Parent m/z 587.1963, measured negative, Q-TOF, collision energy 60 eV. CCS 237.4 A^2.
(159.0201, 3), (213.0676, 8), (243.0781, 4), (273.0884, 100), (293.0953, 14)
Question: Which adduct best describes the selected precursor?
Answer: [2M-H]-
Question: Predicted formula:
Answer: C14H15FN2O4
Question: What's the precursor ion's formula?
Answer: C28H29F2N4O8-
Question: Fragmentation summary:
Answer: 273.0884 C14H13N2O4-
Question: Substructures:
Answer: amide, benzene ring
Question: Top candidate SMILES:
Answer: O=c1[nH]c2cc(C(=O)NC3(CF)CCOCC3)ccc2o1
